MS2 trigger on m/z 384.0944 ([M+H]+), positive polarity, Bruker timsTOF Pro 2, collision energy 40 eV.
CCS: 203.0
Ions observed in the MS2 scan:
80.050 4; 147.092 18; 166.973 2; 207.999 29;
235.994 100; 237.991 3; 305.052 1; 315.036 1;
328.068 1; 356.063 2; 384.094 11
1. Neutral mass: 383.0859
2. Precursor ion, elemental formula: C20H19ClN3OS+
3. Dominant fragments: 235.994 C11H7ClNOS+, 207.999 C10H7ClNS+, 147.092 C9H11N2+
4. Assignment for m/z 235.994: C11H7ClNOS+
5. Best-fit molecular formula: C20H18ClN3OS
6. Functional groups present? amide, benzene ring, pyridine, pyrrolidine, thiazole, aryl chloride
7. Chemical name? 4-{1-[2-(3-chlorophenyl)-4-methyl-1,3-thiazole-5-carbonyl]pyrrolidin-2-yl}pyridine
8. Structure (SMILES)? Cc1nc(-c2cccc(Cl)c2)sc1C(=O)N1CCCC1c1ccncc1
